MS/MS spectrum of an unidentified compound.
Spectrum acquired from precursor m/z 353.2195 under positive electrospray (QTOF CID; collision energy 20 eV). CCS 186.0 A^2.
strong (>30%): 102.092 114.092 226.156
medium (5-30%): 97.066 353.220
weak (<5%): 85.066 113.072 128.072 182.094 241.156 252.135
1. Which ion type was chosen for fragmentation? [M+H]+
2. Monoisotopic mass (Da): 352.2111
3. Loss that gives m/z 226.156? C6H9NO2
4. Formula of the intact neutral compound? C17H28N4O4
5. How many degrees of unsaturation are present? 6
6. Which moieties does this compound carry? urea
7. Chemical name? 1-[(oxan-4-yl)[3-(propan-2-yl)-1,2,4-oxadiazol-5-yl]methyl]-3-[(oxolan-2-yl)methyl]urea
8. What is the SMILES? CC(C)c1noc(C(NC(=O)NCC2CCCO2)C2CCOCC2)n1
